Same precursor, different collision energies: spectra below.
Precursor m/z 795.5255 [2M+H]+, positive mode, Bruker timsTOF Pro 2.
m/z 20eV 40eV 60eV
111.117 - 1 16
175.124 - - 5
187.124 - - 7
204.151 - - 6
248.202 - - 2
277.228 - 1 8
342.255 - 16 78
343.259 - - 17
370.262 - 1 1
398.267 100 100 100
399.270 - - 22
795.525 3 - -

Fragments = 398.267 C21H32N7O+, 111.117 C8H15+
Formula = C21H31N7O
Smiles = C(NC(=O)C1(C)CCCCCC1)C12CCCC1CN(c1ccc3nnnn3n1)C2
